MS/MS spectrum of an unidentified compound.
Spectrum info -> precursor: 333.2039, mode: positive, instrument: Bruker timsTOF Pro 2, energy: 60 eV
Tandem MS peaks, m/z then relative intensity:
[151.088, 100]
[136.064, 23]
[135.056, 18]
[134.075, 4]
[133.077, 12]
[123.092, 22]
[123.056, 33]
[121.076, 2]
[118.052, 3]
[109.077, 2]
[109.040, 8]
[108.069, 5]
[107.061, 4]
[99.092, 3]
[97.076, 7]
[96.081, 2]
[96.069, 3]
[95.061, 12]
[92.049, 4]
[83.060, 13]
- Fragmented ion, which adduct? [M+H]+
- State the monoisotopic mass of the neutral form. 332.1961
- Precursor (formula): C16H25N6O2+
- Key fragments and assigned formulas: 151.088 C8H11N2O+, 123.092 C7H11N2+, 123.056 C6H7N2O+
- Loss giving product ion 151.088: C8H14N4O
- Molecular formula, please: C16H24N6O2
- Which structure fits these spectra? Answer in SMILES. Cc1noc(C2CN(C(=O)c3c(C)n[nH]c3C(C)C)CCN2C)n1
- Identify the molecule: 1-methyl-2-(3-methyl-1,2,4-oxadiazol-5-yl)-4-[3-methyl-5-(propan-2-yl)-1H-pyrazole-4-carbonyl]piperazine
